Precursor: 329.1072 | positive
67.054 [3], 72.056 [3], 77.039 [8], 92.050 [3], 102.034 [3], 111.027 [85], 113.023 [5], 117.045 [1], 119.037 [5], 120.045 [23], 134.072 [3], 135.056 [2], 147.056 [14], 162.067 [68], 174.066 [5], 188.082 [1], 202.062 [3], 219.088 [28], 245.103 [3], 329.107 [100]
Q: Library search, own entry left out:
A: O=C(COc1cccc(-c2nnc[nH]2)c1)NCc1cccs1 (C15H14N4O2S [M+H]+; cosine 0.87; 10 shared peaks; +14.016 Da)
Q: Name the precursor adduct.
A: [M+H]+
Q: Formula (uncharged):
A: C16H16N4O2S
Q: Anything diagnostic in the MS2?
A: 77.039 = phenyl
Q: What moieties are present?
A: amide; benzene ring; thiophene
Q: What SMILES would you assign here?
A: CC(NC(=O)COc1ccccc1-c1nnc[nH]1)c1cccs1
Q: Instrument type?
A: Bruker timsTOF Pro 2
Q: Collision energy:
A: 20/40/60 eV combined
Q: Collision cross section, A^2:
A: 182.7
